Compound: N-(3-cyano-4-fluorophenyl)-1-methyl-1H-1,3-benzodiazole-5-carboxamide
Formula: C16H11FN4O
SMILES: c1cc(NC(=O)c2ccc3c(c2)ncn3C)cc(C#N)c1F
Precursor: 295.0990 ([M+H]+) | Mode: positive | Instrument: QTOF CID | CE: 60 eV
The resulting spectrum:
>30%: 132.069 [C8H8N2+]; 131.061. 5-30%: 135.036 [C7H4FN2+]; 108.025 [C6H3FN+]; 104.050 [C7H6N+]; 92.050 [C6H6N+]; 90.034 [C6H4N+]. <5%: 117.045 [C7H5N2+]; 116.037 [C7H4N2+]; 77.039.
